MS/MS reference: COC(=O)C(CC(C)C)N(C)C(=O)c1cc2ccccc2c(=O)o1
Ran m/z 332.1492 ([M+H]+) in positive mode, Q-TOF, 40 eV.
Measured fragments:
89.039:18 117.034:17[C8H5O+] 145.029:100[C9H5O2+] 160.076:5[C10H10NO+] 230.082:3[C13H12NO3+]
CCS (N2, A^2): 176.6
